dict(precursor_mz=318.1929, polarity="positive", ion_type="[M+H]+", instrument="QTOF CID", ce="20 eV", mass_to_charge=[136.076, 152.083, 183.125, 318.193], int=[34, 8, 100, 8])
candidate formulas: C16H23N5O2 (+1.4 ppm), C11H26F3N5S (-1.5 ppm), C13H24FN5O3 (-2.2 ppm), C14H28N3O3P (-3.8 ppm), C11H24ClN9 (+4.1 ppm); 15 CHNOPSFCl formulas within 10 ppm
formula: C16H23N5O2
precursor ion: C16H24N5O2+
fragments: 183.125 C8H15N4O+; 152.083 C7H10N3O+; 136.076 C8H10NO+
smiles: n1cn[nH]c1C1CCOC1CN(C)C(=O)c1cc[nH]c1CCC
name: N-methyl-2-propyl-N-{[(2S,3S)-3-(1H-1,2,4-triazol-5-yl)oxolan-2-yl]methyl}-1H-pyrrole-3-carboxamide
